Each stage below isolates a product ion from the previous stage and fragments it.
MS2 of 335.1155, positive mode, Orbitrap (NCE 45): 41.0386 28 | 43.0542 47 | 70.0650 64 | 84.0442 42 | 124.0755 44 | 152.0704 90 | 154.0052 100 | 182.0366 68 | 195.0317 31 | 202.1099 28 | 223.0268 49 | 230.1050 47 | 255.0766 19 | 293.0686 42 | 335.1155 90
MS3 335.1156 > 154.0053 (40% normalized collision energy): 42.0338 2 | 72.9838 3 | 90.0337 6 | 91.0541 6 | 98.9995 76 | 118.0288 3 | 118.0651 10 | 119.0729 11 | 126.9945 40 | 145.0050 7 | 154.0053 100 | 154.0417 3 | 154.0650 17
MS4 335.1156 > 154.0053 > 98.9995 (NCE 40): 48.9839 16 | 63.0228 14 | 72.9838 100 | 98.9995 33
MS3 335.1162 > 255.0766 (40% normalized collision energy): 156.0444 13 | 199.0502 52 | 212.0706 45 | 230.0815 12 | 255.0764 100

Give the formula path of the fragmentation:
C17H20ClN2O3+ -(C10H15NO2)-> C7H5ClNO+ -(C2HNO)-> C5H4Cl+
C17H20ClN2O3+ -(C3H9Cl)-> C14H11N2O3+
ADDUCT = [M+H]+
FORMULA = C17H19ClN2O3
SMILES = Cc1nc(C(C)C)oc1C(=O)N1CC(C)Oc2c(Cl)cccc21
NAME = 8-chloro-2-methyl-4-[4-methyl-2-(propan-2-yl)-1,3-oxazole-5-carbonyl]-3,4-dihydro-2H-1,4-benzoxazine
